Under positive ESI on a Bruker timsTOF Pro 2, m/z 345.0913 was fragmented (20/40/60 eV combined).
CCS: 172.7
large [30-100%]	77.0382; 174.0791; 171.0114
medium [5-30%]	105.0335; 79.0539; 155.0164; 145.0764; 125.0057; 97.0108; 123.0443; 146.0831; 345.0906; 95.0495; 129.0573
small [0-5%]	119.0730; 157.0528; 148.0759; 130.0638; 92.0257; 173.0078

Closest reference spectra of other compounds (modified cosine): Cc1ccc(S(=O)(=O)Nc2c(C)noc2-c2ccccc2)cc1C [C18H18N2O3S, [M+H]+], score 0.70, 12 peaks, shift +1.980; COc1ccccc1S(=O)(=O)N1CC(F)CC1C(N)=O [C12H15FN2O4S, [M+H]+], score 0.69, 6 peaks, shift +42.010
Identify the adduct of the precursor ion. [M+H]+
Uncharged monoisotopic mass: 344.0831
Possible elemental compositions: C14H17FN2O5S (-0.6 ppm), C13H23F2O2PS2 (-1.4 ppm), C16H21ClO4S (-2.6 ppm), C17H16N2O4S (+2.7 ppm); 105 CHNOPSFCl formulas within 10 ppm
Candidate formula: C17H16N2O4S
Peak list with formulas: 174.0791 C10H10N2O+; 171.0114 C7H7O3S+; 105.0335 C7H5O+; 79.0539 C6H7+; 77.0382 C6H5+
Output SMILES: c1cccc(OC)c1S(=O)(=O)Nc1c(C)noc1-c1ccccc1
